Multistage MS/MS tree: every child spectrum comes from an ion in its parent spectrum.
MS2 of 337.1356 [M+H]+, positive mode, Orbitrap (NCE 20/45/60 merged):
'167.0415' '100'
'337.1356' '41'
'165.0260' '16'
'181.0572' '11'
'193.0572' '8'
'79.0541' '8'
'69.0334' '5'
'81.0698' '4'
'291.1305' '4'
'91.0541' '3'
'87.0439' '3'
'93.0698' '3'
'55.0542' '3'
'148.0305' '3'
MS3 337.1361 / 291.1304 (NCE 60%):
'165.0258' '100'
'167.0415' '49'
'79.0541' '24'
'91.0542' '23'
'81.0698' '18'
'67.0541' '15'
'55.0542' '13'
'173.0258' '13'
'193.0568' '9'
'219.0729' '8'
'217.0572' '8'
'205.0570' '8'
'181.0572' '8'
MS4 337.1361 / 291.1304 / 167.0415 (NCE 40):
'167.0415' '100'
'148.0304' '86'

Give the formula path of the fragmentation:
C17H19F2N2O3+, minus CH2O2 gives C16H17F2N2O+, minus C8H12O gives C8H5F2N2+
Question: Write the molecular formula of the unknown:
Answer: C17H18F2N2O3
Question: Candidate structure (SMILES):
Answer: N#Cc1cc(F)c(N2CCC(C3CCC(C(=O)O)O3)CC2)c(F)c1
